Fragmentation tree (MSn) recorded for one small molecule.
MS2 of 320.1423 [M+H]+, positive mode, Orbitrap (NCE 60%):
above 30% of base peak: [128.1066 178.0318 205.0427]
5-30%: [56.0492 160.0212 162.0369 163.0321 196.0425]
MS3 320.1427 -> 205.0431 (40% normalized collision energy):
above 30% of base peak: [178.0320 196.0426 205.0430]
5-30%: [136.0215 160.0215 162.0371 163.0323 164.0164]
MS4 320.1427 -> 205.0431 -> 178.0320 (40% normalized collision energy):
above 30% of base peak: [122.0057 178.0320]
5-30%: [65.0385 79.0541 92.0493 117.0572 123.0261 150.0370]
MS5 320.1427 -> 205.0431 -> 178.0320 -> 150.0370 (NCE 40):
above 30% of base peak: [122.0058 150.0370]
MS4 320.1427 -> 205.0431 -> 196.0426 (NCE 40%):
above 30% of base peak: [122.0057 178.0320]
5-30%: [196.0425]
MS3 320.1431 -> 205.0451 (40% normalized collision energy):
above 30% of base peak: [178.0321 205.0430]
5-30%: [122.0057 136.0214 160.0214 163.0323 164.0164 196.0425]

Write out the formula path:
C16H22N3O2S+ -(C6H13NO)-> C10H9N2OS+ -(CHN)-> C9H8NOS+ -(CO)-> C8H8NS+
Formula	C16H21N3O2S
Smiles	CC1OCCN(Cc2nc3sc4c(c3c(=O)[nH]2)CCC4)C1C
Name	10-[(2,3-dimethylmorpholin-4-yl)methyl]-7-thia-9,11-diazatricyclo[6.4.0.0,2,6]dodeca-1(8),2(6),9-trien-12-one
